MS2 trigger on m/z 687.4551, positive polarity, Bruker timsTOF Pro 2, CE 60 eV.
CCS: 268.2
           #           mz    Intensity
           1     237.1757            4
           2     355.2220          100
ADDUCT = [2M+Na]+
FORMULA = C17H28N6O
RDBE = 7
